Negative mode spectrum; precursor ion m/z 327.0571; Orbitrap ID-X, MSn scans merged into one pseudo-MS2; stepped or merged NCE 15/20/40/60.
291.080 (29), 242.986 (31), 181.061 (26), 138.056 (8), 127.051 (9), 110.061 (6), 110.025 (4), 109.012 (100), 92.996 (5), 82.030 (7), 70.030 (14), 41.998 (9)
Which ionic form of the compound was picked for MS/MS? [M+Cl]-
Possible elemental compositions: C12H18FO5P (+0.4 ppm), C14H16N2O3S (-1.6 ppm), C9H19F2O6P (-3.5 ppm), C15H17O4P (+4.3 ppm); 26 CHNOPSFCl formulas within 5 ppm
Q: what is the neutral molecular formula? C14H16N2O3S
What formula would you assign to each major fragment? 291.080 C14H15N2O3S-; 181.061 C8H9N2O3-; 127.051 C5H7N2O2-; 109.012 C6H5S-; 70.030 C3H4NO-
Total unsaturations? 8
Assigned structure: O=C1CCC(NC(=O)CCSc2ccccc2)C(=O)N1
